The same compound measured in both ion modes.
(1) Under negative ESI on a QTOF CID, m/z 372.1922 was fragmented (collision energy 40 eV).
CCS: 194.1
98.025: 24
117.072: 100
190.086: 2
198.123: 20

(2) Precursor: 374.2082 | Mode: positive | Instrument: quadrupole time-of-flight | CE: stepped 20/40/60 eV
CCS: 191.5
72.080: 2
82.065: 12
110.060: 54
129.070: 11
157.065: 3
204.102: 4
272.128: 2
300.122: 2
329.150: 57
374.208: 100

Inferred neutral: 373.1995 from 372.1922 as [M-H]-; 373.2009 from 374.2082 as [M+H]+
FORMULA: C20H27N3O4
FRAGMENTS: from the [M+H]+ precursor, 329.150 C18H21N2O4+; 204.102 C12H14NO2+; 129.070 C10H9+; 110.060 C6H8NO+; 82.065 C5H8N+
NAME: rac-(3R,4S)-1-{1-[2-(dimethylamino)ethyl]-5-oxopyrrolidine-3-carbonyl}-4-phenylpyrrolidine-3-carboxylic acid
SMILES: CN(C)CCN1CC(C(=O)N2CC(C(=O)O)C(c3ccccc3)C2)CC1=O
